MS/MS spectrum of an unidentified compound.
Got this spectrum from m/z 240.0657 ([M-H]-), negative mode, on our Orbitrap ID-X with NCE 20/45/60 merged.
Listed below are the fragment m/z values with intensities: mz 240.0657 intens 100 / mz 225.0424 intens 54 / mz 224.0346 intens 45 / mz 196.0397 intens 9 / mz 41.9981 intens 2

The [M-H]- assignment implies a neutral mass of 240.0657 + 1.0073 = 241.0730 Da.
The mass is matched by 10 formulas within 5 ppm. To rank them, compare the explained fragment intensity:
C14H11NO3 -3.8 ppm, 100%
C6H13ClFN5O2 -5.0 ppm, 100%
C12H13F2NS -2.9 ppm, 90%
C8H12N5O2P +0.5 ppm, 10%
Fragment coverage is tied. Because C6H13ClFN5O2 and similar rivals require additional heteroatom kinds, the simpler C14H11NO3 is chosen (-3.8 ppm; RDBE 10).
Assign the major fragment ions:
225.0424 C13H7NO3-, loss of a methyl radical (CH3)
224.0346 C13H6NO3-, loss of CH4
196.0397 C12H6NO2-, loss of C2H4O
ID: CC1(C)C(=O)NC2=C1C(=O)C(=O)c1ccccc12  FORMULA: C14H11NO3
